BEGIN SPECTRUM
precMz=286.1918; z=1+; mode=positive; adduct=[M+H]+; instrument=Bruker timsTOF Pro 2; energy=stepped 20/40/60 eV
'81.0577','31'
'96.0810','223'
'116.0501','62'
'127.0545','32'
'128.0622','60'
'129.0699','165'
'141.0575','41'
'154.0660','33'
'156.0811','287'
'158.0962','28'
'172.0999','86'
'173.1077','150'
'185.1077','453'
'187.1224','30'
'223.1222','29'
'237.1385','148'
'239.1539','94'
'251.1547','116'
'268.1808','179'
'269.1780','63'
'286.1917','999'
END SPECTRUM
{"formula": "C17H23N3O", "fragments": "185.1077 C12H13N2+; 156.0811 C11H10N+; 96.0810 C6H10N+", "name": "4-(aminomethyl)-1-(4,7-dimethylquinolin-2-yl)piperidin-4-ol", "smiles": "Cc1ccc2c(C)cc(N3CCC(O)(CN)CC3)nc2c1"}
